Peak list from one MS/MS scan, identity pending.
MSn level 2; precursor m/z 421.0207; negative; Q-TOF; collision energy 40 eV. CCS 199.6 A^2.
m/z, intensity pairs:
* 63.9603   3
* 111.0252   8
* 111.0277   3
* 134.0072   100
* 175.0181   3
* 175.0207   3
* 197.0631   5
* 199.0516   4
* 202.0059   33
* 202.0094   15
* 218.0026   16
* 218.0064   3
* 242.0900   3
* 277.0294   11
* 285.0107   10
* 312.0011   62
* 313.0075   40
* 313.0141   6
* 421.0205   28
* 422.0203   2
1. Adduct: [M-H]-
2. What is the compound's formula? C17H15ClN4O3S2
3. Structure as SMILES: c1(-c2ccccn2)csc(NC(=O)c2cc(S(=O)(=O)N(C)C)ccc2Cl)n1
4. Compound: 2-chloro-5-(dimethylsulfamoyl)-N-[4-(pyridin-2-yl)-1,3-thiazol-2-yl]benzamide
